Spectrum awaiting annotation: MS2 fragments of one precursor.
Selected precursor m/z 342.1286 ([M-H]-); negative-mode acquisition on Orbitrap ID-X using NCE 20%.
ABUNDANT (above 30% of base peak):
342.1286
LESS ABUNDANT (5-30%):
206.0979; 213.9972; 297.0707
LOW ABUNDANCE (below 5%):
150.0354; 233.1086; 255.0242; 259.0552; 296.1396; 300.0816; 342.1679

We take [M-H]-, so the intact neutral weighs 342.1286 + 1.0073 = 343.1359 Da.
28 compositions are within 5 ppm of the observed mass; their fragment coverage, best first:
C15H22FN3O3S -2.1 ppm, 100%
C10H23ClFN7OS +0.4 ppm, 93%
C9H23FN7O2PS +0.9 ppm, 92%
C18H21N3O2S +1.2 ppm, 92%
Looks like C15H22FN3O3S is the answer: fragments fit, -2.1 ppm, RDBE 6.
What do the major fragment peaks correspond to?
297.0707 C13H14FN2O3S-, loss of dimethylamine or ethylamine (C2H7N)
259.0552 C13H11N2O2S-, loss of C2H10FNO
Substructure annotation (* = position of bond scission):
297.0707 *C(=O)CNc1ccc(F)cc1S(=O)(=O)NC1CC(C)C1
Structure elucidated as CC1CC(NS(=O)(=O)c2cc(F)ccc2NCC(=O)N(C)C)C1; its formula is C15H22FN3O3S.
